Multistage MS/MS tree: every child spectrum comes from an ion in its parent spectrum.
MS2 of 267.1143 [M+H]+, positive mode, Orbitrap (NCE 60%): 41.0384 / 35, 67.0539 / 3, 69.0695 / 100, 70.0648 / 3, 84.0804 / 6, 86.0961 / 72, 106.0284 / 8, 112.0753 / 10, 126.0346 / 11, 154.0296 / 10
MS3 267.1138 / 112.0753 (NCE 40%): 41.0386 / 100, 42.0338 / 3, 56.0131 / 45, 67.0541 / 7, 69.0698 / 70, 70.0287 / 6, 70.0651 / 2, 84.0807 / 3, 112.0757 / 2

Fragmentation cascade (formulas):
C13H16FN2O3+, minus C7H6FNO2 gives C6H10NO+
Composition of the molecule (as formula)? C13H15FN2O3. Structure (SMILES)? O=C(O)c1ccc(NC(=O)N2CCCCC2)c(F)c1.
